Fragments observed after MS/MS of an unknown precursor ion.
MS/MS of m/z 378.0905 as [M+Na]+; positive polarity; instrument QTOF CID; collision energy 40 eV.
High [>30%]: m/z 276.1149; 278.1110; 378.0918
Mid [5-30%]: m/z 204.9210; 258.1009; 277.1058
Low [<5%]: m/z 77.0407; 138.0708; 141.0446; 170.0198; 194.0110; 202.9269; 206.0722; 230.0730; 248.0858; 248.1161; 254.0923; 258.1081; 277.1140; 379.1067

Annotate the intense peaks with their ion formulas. 276.1149 C16H19ClNO+, 258.1009 C14H18ClNNa+, 206.0722 C12H13ClN+. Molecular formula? C17H22ClNO3S. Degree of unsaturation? 7. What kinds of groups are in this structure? amide; sulfone; benzene ring; aryl chloride. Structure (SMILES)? CS(=O)(=O)CCCC(=O)N1CC2(CCCC2)c2cccc(Cl)c21.
